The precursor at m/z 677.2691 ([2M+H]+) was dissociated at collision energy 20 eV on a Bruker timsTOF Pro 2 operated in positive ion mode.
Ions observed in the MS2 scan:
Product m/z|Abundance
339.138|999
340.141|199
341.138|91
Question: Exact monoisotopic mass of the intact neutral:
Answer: 338.1300
Question: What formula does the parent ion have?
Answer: C32H45N4O8S2+
Question: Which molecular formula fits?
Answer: C16H22N2O4S
Question: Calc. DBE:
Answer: 7
Question: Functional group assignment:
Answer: amide; lactam; sulfone; benzene ring
Question: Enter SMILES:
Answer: CCS(=O)(=O)CCNC(=O)c1ccc(N2CCCCC2=O)cc1
Question: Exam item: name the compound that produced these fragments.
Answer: N-[2-(ethanesulfonyl)ethyl]-4-(2-oxopiperidin-1-yl)benzamide
